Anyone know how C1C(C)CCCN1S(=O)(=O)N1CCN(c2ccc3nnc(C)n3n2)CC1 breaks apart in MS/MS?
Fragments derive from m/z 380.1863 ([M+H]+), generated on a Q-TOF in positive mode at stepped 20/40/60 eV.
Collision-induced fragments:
380.1870 (1.00) [C16H26N7O2S+], 219.1341 (0.02) [C10H15N6+], 217.1199 (0.11) [C10H13N6+], 190.1085 (0.17) [C9H12N5+], 189.0948 (0.07), 176.0937 (0.12) [C8H10N5+], 163.0854 (0.05), 162.0788 (0.09) [C7H8N5+]
148.0787 (0.02), 135.0686 (0.16), 134.0675 (0.02), 122.0755 (0.02), 121.0739 (0.03)
CCS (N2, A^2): 188.2
